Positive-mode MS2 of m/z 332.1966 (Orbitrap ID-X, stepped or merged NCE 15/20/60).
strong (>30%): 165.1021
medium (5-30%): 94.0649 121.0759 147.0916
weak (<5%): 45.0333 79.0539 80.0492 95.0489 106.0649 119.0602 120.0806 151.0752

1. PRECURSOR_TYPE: [M+H]+
2. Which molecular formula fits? C18H25N3O3
3. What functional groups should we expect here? alcohol; methoxy; secondary amine; benzene ring; pyrazole
4. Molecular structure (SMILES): COc1ccc(OC)c(CNC2CCCc3c2cnn3CCO)c1
